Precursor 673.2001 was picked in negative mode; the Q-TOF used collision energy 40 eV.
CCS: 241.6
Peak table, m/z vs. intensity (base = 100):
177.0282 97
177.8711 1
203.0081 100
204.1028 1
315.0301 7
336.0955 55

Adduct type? [2M-H]-. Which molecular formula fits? C16H14F3N3O2. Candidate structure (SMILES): O=C(NCC1Cc2ccccc21)Nc1cc(C(F)(F)F)c[nH]c1=O.
